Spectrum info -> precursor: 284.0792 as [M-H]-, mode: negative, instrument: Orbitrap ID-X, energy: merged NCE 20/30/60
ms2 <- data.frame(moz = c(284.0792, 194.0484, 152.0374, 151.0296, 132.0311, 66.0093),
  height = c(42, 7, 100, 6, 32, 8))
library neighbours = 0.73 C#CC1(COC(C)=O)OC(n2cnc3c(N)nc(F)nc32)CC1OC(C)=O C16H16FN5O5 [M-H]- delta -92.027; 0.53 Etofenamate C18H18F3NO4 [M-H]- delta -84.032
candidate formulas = C9H16FNO8 (+1.7 ppm), C8H14F3N5OS (-2.2 ppm), C10H12FN5O4 (-3.0 ppm); 14 CHNOPSFCl formulas within 5 ppm
formula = C10H12FN5O4
neutral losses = C5H8O4 (an anhydropentose) to 152.0374
class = Purine nucleosides
smiles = Nc1nc(F)nc2c1ncn2C1OC(CO)C(O)C1O
name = Fludarabine
